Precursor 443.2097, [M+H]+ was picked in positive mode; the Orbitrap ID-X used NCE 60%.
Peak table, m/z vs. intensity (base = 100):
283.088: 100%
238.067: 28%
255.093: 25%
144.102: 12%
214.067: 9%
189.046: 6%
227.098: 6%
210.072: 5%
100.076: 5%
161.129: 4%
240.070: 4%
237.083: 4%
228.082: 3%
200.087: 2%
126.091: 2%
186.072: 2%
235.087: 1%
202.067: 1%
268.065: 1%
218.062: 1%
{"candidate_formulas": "C25H31ClN2O3 (+0.2 ppm), C23H27FN4O4 (+1.8 ppm), C13H25F3N10O4 (+2.7 ppm); 74 CHNOPSFCl formulas within 5 ppm", "formula": "C23H27FN4O4", "precursor_ion": "C23H28FN4O4+", "diagnostic_ions": "100.076 = methylene-morpholinium", "smiles": "Cc1[nH]c(C=C2C(=O)Nc3ccc(F)cc32)c(C)c1C(=O)NCC(O)CN1CCOCC1"}
